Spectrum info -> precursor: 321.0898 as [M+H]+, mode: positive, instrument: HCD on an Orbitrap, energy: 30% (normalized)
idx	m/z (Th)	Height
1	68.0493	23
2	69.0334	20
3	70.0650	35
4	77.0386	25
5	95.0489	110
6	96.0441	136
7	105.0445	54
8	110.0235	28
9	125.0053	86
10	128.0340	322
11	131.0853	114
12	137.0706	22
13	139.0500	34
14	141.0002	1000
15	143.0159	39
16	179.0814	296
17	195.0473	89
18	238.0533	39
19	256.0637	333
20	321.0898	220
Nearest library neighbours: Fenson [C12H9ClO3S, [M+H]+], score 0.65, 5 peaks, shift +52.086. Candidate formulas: C13H18FO6P (+0.1 ppm), C15H16N2O4S (-1.7 ppm), C16H17FN2S2 (+2.5 ppm), C9H22Cl2N4O2S (-4.8 ppm); 39 CHNOPSFCl formulas within 5 ppm. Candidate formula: C15H16N2O4S. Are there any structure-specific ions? 77.0386 = phenyl, 70.0650 = pyrrolinium (proline/pyrrolidine immonium). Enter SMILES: Cc1cc(C(=O)N2CCC(S(=O)(=O)c3ccccc3)C2)no1.
